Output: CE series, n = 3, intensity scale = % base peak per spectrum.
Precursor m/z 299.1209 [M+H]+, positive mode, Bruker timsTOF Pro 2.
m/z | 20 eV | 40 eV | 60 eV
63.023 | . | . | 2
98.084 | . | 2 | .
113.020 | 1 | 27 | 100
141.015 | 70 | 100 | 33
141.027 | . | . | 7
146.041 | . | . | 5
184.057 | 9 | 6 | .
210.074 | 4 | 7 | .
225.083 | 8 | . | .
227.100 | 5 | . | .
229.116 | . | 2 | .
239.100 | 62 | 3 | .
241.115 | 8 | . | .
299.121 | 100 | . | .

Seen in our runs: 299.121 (C14H17F2N2O3+) tops the low-energy scan, 113.020 (C6H3F2+) tops the high-energy scan.
Annotated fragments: 239.100 C12H13F2N2O+; 141.015 C7H3F2O+; 113.020 C6H3F2+. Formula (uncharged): C14H16F2N2O3. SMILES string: Fc1cc(F)cc(C(=O)N2CCN(C(=O)COC)CC2)c1. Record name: 1-[4-(3,5-difluorobenzoyl)piperazin-1-yl]-2-methoxyethan-1-one.
